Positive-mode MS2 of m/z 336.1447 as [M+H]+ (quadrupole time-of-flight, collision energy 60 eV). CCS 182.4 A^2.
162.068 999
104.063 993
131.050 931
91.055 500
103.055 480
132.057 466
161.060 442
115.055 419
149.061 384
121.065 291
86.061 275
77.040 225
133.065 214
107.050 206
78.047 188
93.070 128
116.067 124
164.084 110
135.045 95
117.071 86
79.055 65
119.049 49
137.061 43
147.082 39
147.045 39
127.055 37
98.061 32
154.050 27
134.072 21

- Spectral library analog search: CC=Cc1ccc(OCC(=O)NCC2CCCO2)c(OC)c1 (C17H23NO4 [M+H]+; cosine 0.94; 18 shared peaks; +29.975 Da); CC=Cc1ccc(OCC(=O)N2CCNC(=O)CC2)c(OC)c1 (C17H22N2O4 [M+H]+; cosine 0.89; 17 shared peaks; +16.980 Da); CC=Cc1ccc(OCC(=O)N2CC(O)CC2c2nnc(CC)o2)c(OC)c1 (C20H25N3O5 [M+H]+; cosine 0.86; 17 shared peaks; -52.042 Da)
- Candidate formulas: C8H23F2N7OS2 (+0.2 ppm), C17H21NO6 (+1.6 ppm), C9H19FN9O2P (-2.7 ppm); 49 CHNOPSFCl formulas within 10 ppm
- Neutral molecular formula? C17H21NO6
- Precursor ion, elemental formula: C17H22NO6+
- Major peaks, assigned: 162.068 C10H10O2+, 131.050 C9H7O+, 104.063 C8H8+
- Which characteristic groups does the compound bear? carboxylic acid; amide; methoxy; benzene ring; morpholine
- Inferred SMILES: CC=Cc1ccc(OCC(=O)N2CCOCC2C(=O)O)c(OC)c1
